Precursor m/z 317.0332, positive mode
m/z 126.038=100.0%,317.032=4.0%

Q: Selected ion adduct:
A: [M+H]+
Q: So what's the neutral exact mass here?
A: 316.0249
Q: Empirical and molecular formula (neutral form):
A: C13H11ClF2N2OS
Q: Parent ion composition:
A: C13H12ClF2N2OS+
Q: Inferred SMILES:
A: CC(C)(NC(=O)c1ccc(F)c(Cl)c1F)c1nccs1
Q: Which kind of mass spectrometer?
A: Bruker timsTOF Pro 2
Q: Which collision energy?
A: 20 eV
Q: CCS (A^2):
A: 166.6
